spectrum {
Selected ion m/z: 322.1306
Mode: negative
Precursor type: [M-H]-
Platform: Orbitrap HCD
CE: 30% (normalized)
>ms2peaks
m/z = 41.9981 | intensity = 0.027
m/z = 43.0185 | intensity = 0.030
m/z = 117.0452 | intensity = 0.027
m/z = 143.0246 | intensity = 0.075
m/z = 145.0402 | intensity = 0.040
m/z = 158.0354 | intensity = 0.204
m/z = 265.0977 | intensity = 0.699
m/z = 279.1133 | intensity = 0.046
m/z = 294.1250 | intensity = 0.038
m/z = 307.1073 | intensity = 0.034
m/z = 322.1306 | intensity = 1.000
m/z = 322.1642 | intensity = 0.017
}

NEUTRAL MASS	323.1382
PRECURSOR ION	C17H16N5O2-
FRAGMENTS	307.1073 C16H13N5O2-, 43.0185 C2H3O-
NEUTRAL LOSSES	CH3 (a methyl radical) to 307.1073
DIAGNOSTIC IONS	41.9981 = cyanate
FORMULA	C17H17N5O2
RDBE	12
GROUPS	amide, methoxy, benzene ring
SMILES	COC(C(=O)Nc1cccc(-c2nnnn2C)c1)c1ccccc1
